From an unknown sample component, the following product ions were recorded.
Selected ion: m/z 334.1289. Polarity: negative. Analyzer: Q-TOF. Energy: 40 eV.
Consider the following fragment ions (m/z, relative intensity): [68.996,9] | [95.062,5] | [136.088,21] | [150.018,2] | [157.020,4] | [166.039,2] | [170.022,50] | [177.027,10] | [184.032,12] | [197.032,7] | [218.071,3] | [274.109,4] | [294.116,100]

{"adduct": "[M-H]-", "precursor_ion": "C16H15F3N5-", "formula": "C16H16F3N5", "rdbe": "10", "smiles": "N#Cc1cc(NCc2nnc3n2CCCCC3)ccc1C(F)(F)F"}
